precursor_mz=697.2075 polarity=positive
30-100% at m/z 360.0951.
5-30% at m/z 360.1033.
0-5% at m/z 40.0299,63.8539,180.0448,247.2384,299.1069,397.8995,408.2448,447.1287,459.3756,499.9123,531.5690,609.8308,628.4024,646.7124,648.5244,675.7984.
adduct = [2M+Na]+
formula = C15H19N3O4S
smiles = COc1cc(C)ccc1-c1noc(CC2CNCCS2(=O)=O)n1
instrument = Bruker timsTOF Pro 2
collision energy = 40 eV
ccs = 240.6
